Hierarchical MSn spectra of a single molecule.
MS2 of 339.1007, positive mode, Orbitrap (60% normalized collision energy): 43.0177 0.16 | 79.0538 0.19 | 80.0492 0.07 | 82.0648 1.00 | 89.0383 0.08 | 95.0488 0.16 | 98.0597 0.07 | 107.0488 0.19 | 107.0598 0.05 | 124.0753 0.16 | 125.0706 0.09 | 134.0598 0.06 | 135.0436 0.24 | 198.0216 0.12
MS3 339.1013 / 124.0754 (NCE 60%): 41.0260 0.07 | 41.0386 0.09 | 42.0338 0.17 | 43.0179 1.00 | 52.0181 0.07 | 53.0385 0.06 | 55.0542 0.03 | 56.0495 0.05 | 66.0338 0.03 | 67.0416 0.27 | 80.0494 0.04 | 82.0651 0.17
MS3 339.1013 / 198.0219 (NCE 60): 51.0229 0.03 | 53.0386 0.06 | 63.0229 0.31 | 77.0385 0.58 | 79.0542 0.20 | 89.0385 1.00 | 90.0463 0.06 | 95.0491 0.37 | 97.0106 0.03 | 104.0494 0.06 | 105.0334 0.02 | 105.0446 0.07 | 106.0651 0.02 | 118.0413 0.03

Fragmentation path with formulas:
C15H19N2O5S+, minus C8H9NO4S gives C7H10NO+
C15H19N2O5S+, minus C7H11NO2 gives C8H8NO3S+
Adduct: [M+H]+
Formula: C15H18N2O5S
Smiles: OC(=O)c1ccc(S(=O)(=O)NC(C)c2c(C)noc2C)c(C)c1
